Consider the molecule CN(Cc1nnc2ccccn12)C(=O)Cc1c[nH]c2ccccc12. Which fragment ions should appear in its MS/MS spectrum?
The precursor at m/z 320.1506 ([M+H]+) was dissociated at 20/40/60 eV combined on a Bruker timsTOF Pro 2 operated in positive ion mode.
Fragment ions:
(163.0984) 100
(120.0558) 70
(132.0560) 66
(130.0654) 64
(320.1520) 17
(78.0334) 7
(261.1137) 6
(93.0450) 5
(103.0545) 4
(77.0385) 3
CCS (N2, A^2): 166.2
